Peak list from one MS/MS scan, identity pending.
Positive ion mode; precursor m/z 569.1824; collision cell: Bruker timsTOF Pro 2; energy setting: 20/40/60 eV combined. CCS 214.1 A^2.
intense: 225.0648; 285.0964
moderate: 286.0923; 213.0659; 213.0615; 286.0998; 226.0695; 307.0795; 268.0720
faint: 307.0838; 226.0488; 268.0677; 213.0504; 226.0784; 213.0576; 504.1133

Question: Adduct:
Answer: [2M+H]+
Question: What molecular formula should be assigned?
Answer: C12H11F3N4O
Question: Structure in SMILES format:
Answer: c1(C(F)(F)F)ccn(-c2ccc(CNC(N)=O)cc2)n1
